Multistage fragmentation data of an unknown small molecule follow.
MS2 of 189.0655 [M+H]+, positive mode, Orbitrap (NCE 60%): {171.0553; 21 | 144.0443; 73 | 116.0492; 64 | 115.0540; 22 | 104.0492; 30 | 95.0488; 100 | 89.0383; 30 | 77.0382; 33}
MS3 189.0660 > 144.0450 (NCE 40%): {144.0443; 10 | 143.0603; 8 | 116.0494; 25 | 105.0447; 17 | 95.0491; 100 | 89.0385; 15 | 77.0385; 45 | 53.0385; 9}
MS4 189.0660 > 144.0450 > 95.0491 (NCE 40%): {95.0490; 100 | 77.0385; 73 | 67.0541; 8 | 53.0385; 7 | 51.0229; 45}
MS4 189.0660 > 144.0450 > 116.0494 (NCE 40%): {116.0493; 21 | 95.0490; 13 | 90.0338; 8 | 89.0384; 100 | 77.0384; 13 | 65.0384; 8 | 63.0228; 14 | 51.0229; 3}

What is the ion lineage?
C10H9N2O2+ -(CH3NO)-> C9H6NO+ -(CO)-> C8H6N+
1. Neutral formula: C10H8N2O2
2. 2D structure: O=C(O)c1cn[nH]c1-c1ccccc1
